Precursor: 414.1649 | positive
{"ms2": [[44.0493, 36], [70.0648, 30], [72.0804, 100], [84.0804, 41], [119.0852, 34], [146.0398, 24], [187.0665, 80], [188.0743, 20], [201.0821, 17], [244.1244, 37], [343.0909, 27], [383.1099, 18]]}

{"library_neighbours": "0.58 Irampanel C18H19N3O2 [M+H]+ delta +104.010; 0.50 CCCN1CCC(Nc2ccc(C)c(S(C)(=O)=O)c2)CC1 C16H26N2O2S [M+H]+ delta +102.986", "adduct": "[M+H]+", "candidate_formulas": "C23H28NO2PS (-0.5 ppm), C22H24FN3O2S (+0.7 ppm), C13H27N5O8S (-1.0 ppm), C14H28N3O9P (+3.2 ppm), C19H23ClF3N5 (-4.3 ppm); 71 CHNOPSFCl formulas within 5 ppm", "formula": "C22H24FN3O2S", "fragments": "343.0909 C18H16FN2O2S+; 244.1244 C14H15FN3+; 187.0665 C11H8FN2+; 146.0398 C9H5FN+; 84.0804 C5H10N+; 72.0804 C4H10N+; 70.0648 C4H8N+; 44.0493 C2H6N+", "smiles": "CCN1CCN(c2c(S(=O)(=O)c3ccc(C)cc3)cnc3ccc(F)cc23)CC1", "instrument": "Orbitrap ID-X", "collision_energy": "NCE 60"}
